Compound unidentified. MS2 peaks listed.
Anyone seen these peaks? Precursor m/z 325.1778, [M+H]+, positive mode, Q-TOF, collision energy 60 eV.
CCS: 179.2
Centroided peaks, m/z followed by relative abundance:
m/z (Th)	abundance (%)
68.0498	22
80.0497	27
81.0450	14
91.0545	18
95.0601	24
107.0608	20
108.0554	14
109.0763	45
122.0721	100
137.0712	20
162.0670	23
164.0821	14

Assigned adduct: [M+H]+. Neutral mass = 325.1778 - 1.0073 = 324.1705 Da.
Of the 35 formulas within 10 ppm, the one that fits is C17H20N6O (+2.0 ppm, RDBE 11).
Formulas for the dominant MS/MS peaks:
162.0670 C8H8N3O+, loss of C9H13N3
91.0545 C7H7+, loss of C10H14N6O
81.0450 C4H5N2+, loss of C13H16N4O
80.0497 C5H6N+, loss of C12H15N5O
68.0498 C4H6N+, loss of C13H15N5O
Substructure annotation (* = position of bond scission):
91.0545 *C1C2C=CC(C2)C1*
81.0450 *c1cnn(C)c1
Identified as Cc1c(C(=O)N2CC3C4C=CC(C4)C3C2)nnn1-c1cnn(C)c1 (molecular formula C17H20N6O).
